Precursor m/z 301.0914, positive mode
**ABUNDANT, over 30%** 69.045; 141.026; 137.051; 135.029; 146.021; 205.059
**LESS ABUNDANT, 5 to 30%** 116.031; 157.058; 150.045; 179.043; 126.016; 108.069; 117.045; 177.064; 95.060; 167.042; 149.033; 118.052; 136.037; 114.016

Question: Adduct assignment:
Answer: [M+H]+
Question: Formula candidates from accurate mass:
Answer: C12H11F3N4O2 (+2.4 ppm), C10H16N6OS2 (+4.7 ppm), C9H18ClFN4O2S (+6.1 ppm), C18H9FN4 (+10.0 ppm); 48 CHNOPSFCl formulas within 10 ppm
Question: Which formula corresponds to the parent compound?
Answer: C12H11F3N4O2
Question: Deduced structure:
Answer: CC(C(=O)Nc1cc(C(F)(F)F)c[nH]c1=O)n1ccnc1
Question: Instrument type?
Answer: Bruker timsTOF Pro 2
Question: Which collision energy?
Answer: 60 eV
Question: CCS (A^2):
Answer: 170.5
